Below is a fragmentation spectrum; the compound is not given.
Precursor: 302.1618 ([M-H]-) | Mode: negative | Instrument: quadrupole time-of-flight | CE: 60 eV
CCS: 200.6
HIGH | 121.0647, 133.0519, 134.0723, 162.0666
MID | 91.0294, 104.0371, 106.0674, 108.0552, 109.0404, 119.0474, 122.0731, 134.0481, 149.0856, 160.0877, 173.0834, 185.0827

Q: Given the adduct [M-H]-, what is the neutral mass? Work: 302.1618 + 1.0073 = 303.1691 Da.
A 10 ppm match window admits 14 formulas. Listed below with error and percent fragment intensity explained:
C10H22ClN9 +1.3 ppm, 64%
C15H21N5O2 -1.5 ppm, 100%
C14H25NO6 +2.9 ppm, 64%
C13H20F3N5 +6.6 ppm, 89%
C13H26N3O3P -6.9 ppm, 88%
Formula C15H21N5O2 matches the most product ion signal (-1.5 ppm, 8 rings plus double bonds).
Main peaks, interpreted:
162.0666 C8H8N3O-, loss of C7H12N2O
134.0723 C7H8N3-, loss of C8H12N2O2
133.0519 C6H5N4-, loss of C9H15NO2
109.0404 C5H5N2O-, loss of C10H15N3O
104.0371 C6H4N2-, loss of C9H16N3O2
With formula C15H21N5O2, the structure that explains the spectrum is COC1CC(c2nc(C3CC3)n[nH]2)N(Cc2cc(C)no2)C1.
